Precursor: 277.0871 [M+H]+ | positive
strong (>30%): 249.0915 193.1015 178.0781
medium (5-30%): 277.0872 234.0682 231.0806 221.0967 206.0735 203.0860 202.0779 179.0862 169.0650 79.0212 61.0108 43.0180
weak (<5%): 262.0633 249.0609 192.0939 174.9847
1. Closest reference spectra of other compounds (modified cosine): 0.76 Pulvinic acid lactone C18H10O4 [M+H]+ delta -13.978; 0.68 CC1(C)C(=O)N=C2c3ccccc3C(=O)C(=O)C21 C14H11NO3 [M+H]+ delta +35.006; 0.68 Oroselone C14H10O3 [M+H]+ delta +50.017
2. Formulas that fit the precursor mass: C7H17FN2O6S (+2.5 ppm), C18H12O3 (+4.3 ppm), C10H17ClN4OS (-4.8 ppm), C10H13F5O3 (+4.8 ppm); 20 CHNOPSFCl formulas within 5 ppm
3. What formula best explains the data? C18H12O3
4. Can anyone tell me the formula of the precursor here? C18H13O3+
5. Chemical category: Prenol lipids / Diterpenoids
6. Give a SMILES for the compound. Cc1coc2c1C(=O)C(=O)c1c-2ccc2c(C)cccc12
7. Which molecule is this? Tanshinone I
8. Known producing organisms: Salvia miltiorrhiza, Salvia yunnanensis and others
9. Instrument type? Orbitrap ID-X
10. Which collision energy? 45% (normalized)
